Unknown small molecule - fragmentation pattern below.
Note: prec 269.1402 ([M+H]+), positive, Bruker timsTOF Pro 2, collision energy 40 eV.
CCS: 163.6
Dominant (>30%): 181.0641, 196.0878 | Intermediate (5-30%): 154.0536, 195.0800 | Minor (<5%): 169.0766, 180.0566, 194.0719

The [M+H]+ assignment implies a neutral mass of 269.1402 - 1.0073 = 268.1329 Da.
17 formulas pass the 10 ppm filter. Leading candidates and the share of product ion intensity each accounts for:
C15H16N4O +1.9 ppm, 100%
C12H17FN4O2 -2.4 ppm, 99%
C7H20N6O3S +4.3 ppm, 100%
C10H16F4N4 +6.8 ppm, 96%
C8H13FN10 +7.7 ppm, 100%
Explained-intensity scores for C15H16N4O and C8H13FN10 are indistinguishable; the molecular formula is C15H16N4O (+1.9 ppm, RDBE 10).
Product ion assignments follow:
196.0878 C12H10N3+, loss of C3H7NO
154.0536 C10H6N2+, loss of C5H11N2O
Spectrum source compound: Cc1cccc2c(NCC(=O)N(C)C)c(C#N)cnc12, C15H16N4O.
Exact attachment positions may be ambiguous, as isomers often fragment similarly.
